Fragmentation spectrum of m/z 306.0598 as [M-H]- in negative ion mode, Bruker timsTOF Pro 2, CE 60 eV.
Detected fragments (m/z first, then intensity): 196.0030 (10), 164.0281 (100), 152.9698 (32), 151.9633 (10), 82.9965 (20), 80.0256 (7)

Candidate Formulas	C11H13N7S2 (-1.0 ppm), C8H17ClF2N3O3P (+2.2 ppm), C8H20ClFN3O2PS (-5.1 ppm), C11H16ClFN3O2P (+5.9 ppm); 61 CHNOPSFCl formulas within 10 ppm
Formula	C11H13N7S2
Fragments	164.0281 C7H6N3S-; 82.9965 C4H3S-; 80.0256 C3H2N3-
Rdbe	9
Groups	thioether; thiophene
Name	5-(3-{[4-methyl-5-(thiophen-2-yl)-4H-1,2,4-triazol-3-yl]sulfanyl}propyl)-1H-1,2,3,4-tetrazole
Smiles	Cn1c(SCCCc2nnn[nH]2)nnc1-c1cccs1
